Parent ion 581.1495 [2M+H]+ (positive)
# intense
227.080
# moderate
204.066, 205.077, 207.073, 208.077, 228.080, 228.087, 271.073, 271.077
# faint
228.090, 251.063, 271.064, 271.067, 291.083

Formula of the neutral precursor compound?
C12H13F3N2OS
Structure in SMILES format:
CC(CNc1cc(C#N)ccc1C(F)(F)F)S(C)=O
Q: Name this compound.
3-[(2-methanesulfinylpropyl)amino]-4-(trifluoromethyl)benzonitrile
Instrument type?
Bruker timsTOF Pro 2
Collision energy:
40 eV
CCS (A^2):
215.1
